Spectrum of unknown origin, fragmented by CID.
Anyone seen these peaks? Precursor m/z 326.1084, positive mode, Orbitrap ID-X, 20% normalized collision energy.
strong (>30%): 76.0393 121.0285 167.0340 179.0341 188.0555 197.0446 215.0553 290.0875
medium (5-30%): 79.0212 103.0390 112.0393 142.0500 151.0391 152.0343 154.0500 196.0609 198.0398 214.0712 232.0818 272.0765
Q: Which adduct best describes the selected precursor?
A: [M+H]+
Q: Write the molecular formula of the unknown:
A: C11H19NO10
Q: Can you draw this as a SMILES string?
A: O=C(CO)NC1C(O)CC(O)(C(=O)O)OC1C(O)C(O)CO
Q: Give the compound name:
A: 3,5-Dideoxy-5-((Hydroxyacetyl)amino)-D-glycero-D-galacto-2-nonulosonic Acid
Q: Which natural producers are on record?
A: Homo sapiens
